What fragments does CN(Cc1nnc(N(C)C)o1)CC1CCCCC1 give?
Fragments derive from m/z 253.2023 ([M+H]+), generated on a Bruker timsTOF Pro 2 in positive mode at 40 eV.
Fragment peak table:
72.0454 20
97.1020 27
126.0671 19
140.1440 100
Collision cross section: 165.7
